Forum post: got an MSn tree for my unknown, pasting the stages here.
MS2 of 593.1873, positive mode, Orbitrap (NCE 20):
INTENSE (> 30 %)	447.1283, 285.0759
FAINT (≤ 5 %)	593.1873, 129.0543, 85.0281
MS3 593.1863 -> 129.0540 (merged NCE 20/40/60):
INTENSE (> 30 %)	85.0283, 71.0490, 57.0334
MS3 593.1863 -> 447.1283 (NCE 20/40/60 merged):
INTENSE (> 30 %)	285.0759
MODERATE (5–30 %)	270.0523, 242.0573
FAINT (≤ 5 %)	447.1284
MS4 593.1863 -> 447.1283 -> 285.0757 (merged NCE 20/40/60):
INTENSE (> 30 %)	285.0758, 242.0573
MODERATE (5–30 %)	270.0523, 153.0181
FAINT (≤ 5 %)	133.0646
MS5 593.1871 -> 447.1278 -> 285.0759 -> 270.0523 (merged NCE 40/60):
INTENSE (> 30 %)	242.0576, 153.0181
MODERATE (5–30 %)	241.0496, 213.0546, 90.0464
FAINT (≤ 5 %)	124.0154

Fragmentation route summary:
C28H33O14+ -(C22H24O11)-> C6H9O3+
C28H33O14+ -(C6H10O4)-> C22H23O10+ -(C6H10O5)-> C16H13O5+ -(CH3)-> C15H10O5+
Anyone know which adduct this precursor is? [M+H]+
Elemental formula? C28H32O14
Into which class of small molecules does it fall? Phenylpropanoids and polyketides > Flavonoids
Output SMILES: COc1ccc(-c2cc(=O)c3c(O)cc(OC4OC(COC5OC(C)C(O)C(O)C5O)C(O)C(O)C4O)cc3o2)cc1
What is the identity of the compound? Linarin
